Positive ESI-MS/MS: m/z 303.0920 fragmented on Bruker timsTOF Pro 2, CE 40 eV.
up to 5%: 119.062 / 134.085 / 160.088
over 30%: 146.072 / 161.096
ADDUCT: [M+H]+
NEUTRAL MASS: 302.0837
FORMULA: C14H14N4O2S
SMILES: Cc1nc2cc(NS(=O)(=O)c3cccnc3)ccc2n1C
